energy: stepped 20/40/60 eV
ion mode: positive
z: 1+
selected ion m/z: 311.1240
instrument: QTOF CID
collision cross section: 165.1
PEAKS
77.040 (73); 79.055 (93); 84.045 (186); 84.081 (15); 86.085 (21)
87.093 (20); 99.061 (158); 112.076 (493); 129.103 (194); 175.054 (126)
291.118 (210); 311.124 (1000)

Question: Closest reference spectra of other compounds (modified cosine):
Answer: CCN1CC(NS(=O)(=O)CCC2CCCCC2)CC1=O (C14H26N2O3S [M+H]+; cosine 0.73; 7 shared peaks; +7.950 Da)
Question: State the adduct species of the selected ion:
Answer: [M+H]+
Question: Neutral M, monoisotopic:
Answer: 310.1163
Question: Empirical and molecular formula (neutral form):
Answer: C12H20F2N2O3S
Question: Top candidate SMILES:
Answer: CCN1CC(NS(=O)(=O)CC2CCCC2(F)F)CC1=O
Question: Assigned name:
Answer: 1-(2,2-difluorocyclopentyl)-N-(1-ethyl-5-oxopyrrolidin-3-yl)methanesulfonamide
